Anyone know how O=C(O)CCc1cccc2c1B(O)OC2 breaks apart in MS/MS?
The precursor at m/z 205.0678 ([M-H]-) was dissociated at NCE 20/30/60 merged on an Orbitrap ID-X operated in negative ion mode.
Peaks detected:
#Ion m/z	Abundance
42.999	0.535
159.062	0.060
161.078	1.000
187.057	0.075
205.067	0.591
